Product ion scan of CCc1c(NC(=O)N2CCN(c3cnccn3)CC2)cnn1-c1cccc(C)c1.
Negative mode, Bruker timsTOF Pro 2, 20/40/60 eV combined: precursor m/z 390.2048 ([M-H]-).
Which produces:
ProductMz: 94.041; 108.056; 134.072; 163.099; 390.207
int: 0.48; 0.05; 0.07; 1.00; 0.74
CCS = 218.7
